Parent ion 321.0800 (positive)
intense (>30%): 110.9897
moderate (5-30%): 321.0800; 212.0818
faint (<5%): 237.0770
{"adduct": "[M+H]+", "neutral_mass": "320.0732", "formula": "C17H12N4OS", "precursor_ion": "C17H13N4OS+", "fragments": "237.0770 C13H9N4O+, 110.9897 C5H3OS+", "smiles": "O=C(Nc1ccc2nn(-c3ccccc3)nc2c1)c1cccs1", "name": "N-(2-phenyl-2H-benzotriazol-5-yl)thiophene-2-carboxamide", "instrument": "Orbitrap ID-X", "collision_energy": "NCE 45%"}
